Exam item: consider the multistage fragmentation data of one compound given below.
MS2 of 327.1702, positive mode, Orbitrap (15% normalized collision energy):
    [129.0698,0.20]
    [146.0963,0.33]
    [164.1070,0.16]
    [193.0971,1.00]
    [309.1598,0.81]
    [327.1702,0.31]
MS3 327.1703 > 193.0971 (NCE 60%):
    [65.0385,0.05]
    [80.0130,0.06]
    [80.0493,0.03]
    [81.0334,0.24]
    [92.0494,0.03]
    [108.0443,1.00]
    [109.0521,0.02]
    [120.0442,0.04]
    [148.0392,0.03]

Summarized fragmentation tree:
C19H23N2O3+ -(C9H10O)-> C10H13N2O2+
{"adduct": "[M+H]+", "formula": "C19H22N2O3", "smiles": "CCOc1ccc(NC(=O)NCC2(O)Cc3ccccc3C2)cc1"}
